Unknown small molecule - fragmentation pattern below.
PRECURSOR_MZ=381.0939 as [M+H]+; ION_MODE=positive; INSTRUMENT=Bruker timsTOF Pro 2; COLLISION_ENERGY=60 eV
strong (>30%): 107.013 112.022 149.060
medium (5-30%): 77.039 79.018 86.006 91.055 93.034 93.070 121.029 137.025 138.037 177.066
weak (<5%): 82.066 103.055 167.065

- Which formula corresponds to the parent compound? C17H20N2O4S2
- Enter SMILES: C1CCN(S(=O)(=O)c2ccc3c(c2)OCCCO3)CC1c1nccs1
- What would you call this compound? 1-(3,4-dihydro-2H-1,5-benzodioxepine-7-sulfonyl)-3-(1,3-thiazol-2-yl)piperidine
